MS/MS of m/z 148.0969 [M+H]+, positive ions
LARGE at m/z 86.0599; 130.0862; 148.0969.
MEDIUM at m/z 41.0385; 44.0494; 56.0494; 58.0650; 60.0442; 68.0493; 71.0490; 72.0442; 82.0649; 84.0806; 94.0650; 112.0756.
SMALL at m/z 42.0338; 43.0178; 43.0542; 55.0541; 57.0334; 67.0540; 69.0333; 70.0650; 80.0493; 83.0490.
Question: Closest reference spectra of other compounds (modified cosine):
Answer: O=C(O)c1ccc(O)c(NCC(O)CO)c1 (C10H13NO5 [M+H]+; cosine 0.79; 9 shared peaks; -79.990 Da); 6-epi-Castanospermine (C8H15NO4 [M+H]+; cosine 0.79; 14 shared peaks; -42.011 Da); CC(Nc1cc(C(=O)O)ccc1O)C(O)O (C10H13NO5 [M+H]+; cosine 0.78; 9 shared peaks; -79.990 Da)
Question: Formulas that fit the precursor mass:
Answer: C6H13NO3 (+0.5 ppm)
Question: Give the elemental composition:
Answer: C6H13NO3
Question: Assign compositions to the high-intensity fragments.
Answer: 130.0862 C6H12NO2+, 112.0756 C6H10NO+, 86.0599 C4H8NO+, 71.0490 C4H7O+, 58.0650 C3H8N+
Question: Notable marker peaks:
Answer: 84.0806 = tetrahydropyridinium (piperidine type)
Question: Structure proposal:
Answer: OCC1NCCC(O)C1O
Question: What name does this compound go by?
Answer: Fagomine
Question: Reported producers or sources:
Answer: Morus alba, Castanospermum australe and 5 more
Question: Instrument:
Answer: Orbitrap ID-X
Question: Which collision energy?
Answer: NCE 20/30/60 merged
